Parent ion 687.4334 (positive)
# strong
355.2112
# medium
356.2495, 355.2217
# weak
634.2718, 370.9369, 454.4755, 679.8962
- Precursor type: [2M+Na]+
- Composition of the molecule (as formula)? C18H28N4O2
- Fragment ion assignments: 355.2112 C18H28N4NaO2+
- MS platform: Bruker timsTOF Pro 2
- CE: 40 eV
- CCS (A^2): 272.6
